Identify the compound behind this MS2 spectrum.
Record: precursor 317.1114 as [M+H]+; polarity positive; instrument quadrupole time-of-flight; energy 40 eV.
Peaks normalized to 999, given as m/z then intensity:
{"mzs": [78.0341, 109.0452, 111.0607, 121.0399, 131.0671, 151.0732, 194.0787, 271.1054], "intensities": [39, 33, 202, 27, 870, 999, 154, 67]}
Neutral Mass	316.1035
Precursor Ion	C14H16F3N2O3+
Fragments	271.1054 C13H14F3N2O+, 194.0787 C8H11F3NO+, 151.0732 C7H10F3+, 131.0671 C7H9F2+, 111.0607 C7H8F+
Neutral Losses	CH2O2 (formic acid (or H2O + CO)) to 271.1054
Formula	C14H15F3N2O3
Rdbe	7
Groups	carboxylic acid, amide, pyridine, trifluoromethyl
Smiles	O=C(NC1CCCC(C(F)(F)F)C1)c1ccc(C(=O)O)nc1
